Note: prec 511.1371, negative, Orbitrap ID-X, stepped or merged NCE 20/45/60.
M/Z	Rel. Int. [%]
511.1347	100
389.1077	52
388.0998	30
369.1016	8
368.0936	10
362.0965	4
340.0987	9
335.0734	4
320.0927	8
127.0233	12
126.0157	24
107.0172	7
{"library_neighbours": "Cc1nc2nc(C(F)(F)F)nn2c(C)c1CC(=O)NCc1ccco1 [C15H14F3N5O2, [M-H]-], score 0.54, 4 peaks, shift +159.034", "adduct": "[M-H]-", "candidate_formulas": "C24H22F2N6O3S (+0.3 ppm), C20H29N6O4PS2 (+2.8 ppm), C26H22F6O4 (+4.2 ppm), C15H27F2N10O2PS2 (-4.3 ppm), C17H27F2N6O6PS (+4.9 ppm); 252 CHNOPSFCl formulas within 5 ppm", "formula": "C24H22F2N6O3S", "fragments": "126.0157 C6H2F2N-; 107.0172 C3H7O2S-", "class": "Organooxygen compounds / Carbonyl compounds", "smiles": "CCN(C)S(=O)(=O)Nc1ccc(F)c(C(=O)c2c[nH]c3ncc(-c4cnc(C5CC5)nc4)cc23)c1F"}
